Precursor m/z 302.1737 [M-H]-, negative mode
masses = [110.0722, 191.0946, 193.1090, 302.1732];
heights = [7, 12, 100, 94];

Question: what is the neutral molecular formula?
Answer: C14H21N7O
Question: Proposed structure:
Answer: CCc1nnc2n1CCN(CC(=O)Nc1cc(C)nn1C)C2
Question: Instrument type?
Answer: Bruker timsTOF Pro 2
Question: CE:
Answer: 20 eV
Question: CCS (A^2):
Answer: 188.9
